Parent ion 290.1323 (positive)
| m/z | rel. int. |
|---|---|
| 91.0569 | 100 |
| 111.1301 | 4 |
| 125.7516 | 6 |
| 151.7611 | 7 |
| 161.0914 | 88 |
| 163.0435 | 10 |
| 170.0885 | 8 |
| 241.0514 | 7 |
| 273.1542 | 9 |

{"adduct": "[M+H]+", "formula": "C15H19N3OS", "groups": "benzene ring", "smiles": "CCc1nnc(NCc2ccc3c(c2)CC(C)(C)O3)s1", "instrument": "Bruker timsTOF Pro 2", "collision_energy": "20/40/60 eV combined", "ccs": "253.7"}
